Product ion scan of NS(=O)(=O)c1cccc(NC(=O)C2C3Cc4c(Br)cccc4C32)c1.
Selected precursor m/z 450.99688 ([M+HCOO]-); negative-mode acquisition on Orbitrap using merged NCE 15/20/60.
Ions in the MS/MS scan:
78.91831	80	Br-
79.98065	13	H2NO2S-
107.06098	25
133.04016	8
155.00406	3	C6H5NO2S-
171.02271	58	C6H7N2O2S-
197.00199	9	C7H5N2O3S-
222.97574	7	C10H8BrO-
232.96011	3
404.99150	100	C17H14BrN2O3S-
